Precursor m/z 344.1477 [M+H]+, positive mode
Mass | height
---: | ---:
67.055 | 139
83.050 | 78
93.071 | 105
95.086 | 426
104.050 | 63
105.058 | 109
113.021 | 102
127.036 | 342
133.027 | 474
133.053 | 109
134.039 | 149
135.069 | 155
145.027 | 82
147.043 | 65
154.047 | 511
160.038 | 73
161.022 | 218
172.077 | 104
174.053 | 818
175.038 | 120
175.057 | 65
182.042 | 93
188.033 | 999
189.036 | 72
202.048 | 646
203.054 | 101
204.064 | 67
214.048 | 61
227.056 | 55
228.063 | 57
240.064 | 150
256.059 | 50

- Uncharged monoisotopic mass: 343.1395
- Which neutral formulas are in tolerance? C17H20F3NO3 (+2.6 ppm), C17H23F2NO2S (-3.9 ppm), C13H19F2N7S (+3.9 ppm), C9H22ClN7O5 (+9.7 ppm); 56 CHNOPSFCl formulas within 10 ppm
- Assigned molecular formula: C17H20F3NO3
- Give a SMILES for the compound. C1(C(=O)N2CCOc3ccc(C(F)(F)F)cc32)CC(C)OC(C)C1
- Instrument: Bruker timsTOF Pro 2
- Collision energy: 60 eV
- CCS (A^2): 175.2
